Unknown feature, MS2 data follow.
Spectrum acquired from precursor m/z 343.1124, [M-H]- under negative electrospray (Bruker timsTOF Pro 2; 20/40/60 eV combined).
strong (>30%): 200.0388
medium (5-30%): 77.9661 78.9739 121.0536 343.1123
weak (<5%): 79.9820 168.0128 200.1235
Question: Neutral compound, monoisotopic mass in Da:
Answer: 344.1195
Question: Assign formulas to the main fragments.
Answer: 200.0388 C8H10NO3S-, 78.9739 HNO2S-, 77.9661 NO2S-
Question: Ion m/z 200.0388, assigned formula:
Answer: C8H10NO3S-
Question: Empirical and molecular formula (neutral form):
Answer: C18H20N2O3S
Question: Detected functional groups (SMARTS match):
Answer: methoxy; sulfonamide; benzene ring; indole
Question: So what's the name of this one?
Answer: N-[2-(1H-indol-3-yl)ethyl]-2-methoxy-5-methylbenzene-1-sulfonamide
Question: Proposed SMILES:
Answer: COc1ccc(C)cc1S(=O)(=O)NCCc1c[nH]c2ccccc12
